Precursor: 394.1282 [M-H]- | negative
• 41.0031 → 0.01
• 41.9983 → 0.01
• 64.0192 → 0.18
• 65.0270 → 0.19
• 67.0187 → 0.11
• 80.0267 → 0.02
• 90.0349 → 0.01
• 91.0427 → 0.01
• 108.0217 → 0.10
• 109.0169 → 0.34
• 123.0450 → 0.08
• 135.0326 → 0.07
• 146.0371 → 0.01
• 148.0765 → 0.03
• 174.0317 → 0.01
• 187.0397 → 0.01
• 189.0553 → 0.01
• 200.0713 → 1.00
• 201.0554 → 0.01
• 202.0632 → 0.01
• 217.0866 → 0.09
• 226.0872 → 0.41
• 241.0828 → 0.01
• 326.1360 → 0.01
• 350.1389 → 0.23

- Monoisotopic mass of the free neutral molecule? 395.1369
- Which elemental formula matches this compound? C22H21NO6
- Which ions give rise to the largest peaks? 350.1389 C21H20NO4-; 226.0872 C14H12NO2-; 217.0866 C13H13O3-; 200.0713 C12H10NO2-; 109.0169 C5H3NO2-
- What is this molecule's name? 2-[3-(7-METHOXY-4-METHYL-2-OXO-2H-CHROMEN-3-YL)PROPANAMIDO]-2-PHENYLACETIC ACID
- 2D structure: COc1ccc2c(C)c(CCC(=O)NC(C(=O)O)c3ccccc3)c(=O)oc2c1
- MS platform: Orbitrap ID-X, MSn scans merged into one pseudo-MS2
- Energy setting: merged NCE 15/20/40/60
